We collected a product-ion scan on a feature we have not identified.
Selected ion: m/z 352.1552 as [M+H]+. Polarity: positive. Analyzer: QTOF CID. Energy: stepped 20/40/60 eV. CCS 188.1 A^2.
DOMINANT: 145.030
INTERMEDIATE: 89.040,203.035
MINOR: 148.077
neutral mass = 351.1471
formula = C21H21NO4
groups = ester, amide, benzene ring, furan
name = {[2-methyl-6-(propan-2-yl)phenyl]carbamoyl}methyl 1-benzofuran-2-carboxylate
smiles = Cc1cccc(C(C)C)c1NC(=O)COC(=O)c1cc2ccccc2o1
